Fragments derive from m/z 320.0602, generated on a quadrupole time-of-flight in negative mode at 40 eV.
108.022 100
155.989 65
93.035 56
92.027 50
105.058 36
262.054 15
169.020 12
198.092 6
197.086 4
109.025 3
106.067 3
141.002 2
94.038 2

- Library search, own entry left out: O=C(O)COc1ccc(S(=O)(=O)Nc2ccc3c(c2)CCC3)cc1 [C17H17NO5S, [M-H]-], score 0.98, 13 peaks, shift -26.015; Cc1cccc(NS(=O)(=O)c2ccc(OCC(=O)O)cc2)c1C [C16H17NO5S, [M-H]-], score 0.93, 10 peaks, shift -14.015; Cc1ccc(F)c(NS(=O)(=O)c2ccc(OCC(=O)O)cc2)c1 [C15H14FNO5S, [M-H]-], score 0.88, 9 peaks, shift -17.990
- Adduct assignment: [M-H]-
- What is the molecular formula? C15H15NO5S
- Present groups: carboxylic acid, aniline nitrogen, sulfonamide, benzene ring
- Structure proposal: Cc1cccc(NS(=O)(=O)c2ccc(OCC(=O)O)cc2)c1
